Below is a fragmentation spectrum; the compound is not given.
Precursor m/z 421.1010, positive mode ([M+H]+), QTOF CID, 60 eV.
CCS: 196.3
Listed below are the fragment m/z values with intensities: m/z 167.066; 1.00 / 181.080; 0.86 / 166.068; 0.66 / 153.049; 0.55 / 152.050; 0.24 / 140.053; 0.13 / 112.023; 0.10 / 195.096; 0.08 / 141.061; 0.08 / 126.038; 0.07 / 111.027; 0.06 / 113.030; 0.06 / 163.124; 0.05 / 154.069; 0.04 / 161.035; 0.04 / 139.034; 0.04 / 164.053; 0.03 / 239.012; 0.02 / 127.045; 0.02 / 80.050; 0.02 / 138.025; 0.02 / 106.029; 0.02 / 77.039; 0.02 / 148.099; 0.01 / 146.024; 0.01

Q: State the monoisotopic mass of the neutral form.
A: 420.0926
Q: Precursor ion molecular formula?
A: C18H21N4O4S2+
Q: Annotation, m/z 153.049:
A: C7H9N2S+
Q: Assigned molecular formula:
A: C18H20N4O4S2
Q: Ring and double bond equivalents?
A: 11
Q: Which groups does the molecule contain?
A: sulfonamide, benzene ring, thiazole, pyrimidine
Q: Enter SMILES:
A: c12nc(CC)sc1C(N(C)S(=O)(=O)c1ccc3[nH]c(=O)[nH]c(=O)c3c1)CCC2
